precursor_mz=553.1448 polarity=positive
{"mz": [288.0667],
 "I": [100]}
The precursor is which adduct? [2M+Na]+. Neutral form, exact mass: 265.0773. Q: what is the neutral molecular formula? C13H15NO3S. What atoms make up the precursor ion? C26H30N2NaO6S2+. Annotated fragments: 288.0667 C13H15NNaO3S+. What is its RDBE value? 7. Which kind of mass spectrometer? Bruker timsTOF Pro 2. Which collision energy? 20 eV. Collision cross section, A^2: 281.5.
